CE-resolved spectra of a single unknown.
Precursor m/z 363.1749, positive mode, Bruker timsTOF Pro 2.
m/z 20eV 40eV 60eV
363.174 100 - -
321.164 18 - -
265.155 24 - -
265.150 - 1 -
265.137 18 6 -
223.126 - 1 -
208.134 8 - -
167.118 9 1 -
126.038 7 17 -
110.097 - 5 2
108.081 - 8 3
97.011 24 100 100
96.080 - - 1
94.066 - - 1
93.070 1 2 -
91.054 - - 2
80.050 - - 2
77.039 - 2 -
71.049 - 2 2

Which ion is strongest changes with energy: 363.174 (C19H27N2O3S+) at the low end, 97.011 (C5H5S+) at the high end.
- Which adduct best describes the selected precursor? [M+H]+
- Fragmentation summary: 321.164 C17H25N2O2S+; 265.155 C14H21N2O3+; 265.137 C14H21N2OS+; 126.038 C6H8NS+; 97.011 C5H5S+
- Molecular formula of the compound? C19H26N2O3S
- Structure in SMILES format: CC(=O)N(Cc1ccsc1)C1CC12CCN(C(=O)C1CCCO1)CC2
